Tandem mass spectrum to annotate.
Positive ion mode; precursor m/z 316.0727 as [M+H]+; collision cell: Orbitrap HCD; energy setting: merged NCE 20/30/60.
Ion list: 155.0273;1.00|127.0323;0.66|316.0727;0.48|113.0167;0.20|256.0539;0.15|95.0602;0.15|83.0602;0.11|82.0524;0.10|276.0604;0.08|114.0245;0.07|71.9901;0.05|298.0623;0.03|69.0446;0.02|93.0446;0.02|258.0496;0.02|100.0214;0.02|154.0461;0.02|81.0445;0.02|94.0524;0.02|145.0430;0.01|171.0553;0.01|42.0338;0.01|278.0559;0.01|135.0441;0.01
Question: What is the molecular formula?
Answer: C13H12F3N3OS
Question: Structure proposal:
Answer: Cn1ccnc1SCC(=O)Nc1ccccc1C(F)(F)F
Question: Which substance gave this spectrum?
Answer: 2-[(1-methyl-1H-imidazol-2-yl)sulfanyl]-N-[2-(trifluoromethyl)phenyl]acetamide
